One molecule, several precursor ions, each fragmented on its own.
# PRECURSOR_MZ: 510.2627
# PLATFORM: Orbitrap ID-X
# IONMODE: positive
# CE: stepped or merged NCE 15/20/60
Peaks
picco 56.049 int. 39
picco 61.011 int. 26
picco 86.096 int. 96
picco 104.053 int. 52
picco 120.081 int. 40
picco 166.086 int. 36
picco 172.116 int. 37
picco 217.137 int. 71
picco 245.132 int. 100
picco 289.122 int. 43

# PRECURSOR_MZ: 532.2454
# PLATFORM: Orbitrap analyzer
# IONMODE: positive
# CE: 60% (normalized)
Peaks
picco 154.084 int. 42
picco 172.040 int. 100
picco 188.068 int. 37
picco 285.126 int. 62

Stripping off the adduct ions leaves 509.2554 from 510.2627 as [M+H]+, 509.2562 from 532.2454 as [M+Na]+.
Candidate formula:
C25H39N3O6S
Product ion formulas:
from the [M+H]+ precursor, 245.132 C11H21N2O2S+, 217.137 C10H21N2OS+, 120.081 C8H10N+, 104.053 C4H10NS+, 86.096 C5H12N+
Name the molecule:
Boc-Met-Leu-Phe-OH
Best-matching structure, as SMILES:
CSCCC(NC(=O)OC(C)(C)C)C(=O)NC(CC(C)C)C(=O)NC(Cc1ccccc1)C(=O)O
